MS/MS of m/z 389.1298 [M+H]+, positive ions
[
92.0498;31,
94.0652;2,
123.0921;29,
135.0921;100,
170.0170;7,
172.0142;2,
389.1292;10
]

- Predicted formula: C18H18ClFN6O
- Major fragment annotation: 135.0921 C8H11N2+, 123.0921 C7H11N2+, 92.0498 C6H6N+
- What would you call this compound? 1-(4-chloro-2-fluorophenyl)-N-{[2-(dimethylamino)pyridin-3-yl]methyl}-5-methyl-1H-1,2,3-triazole-4-carboxamide
- Which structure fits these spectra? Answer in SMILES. Cc1c(C(=O)NCc2cccnc2N(C)C)nnn1-c1ccc(Cl)cc1F
- Instrument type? Bruker timsTOF Pro 2
- Energy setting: 20/40/60 eV combined
- CCS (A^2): 199.1
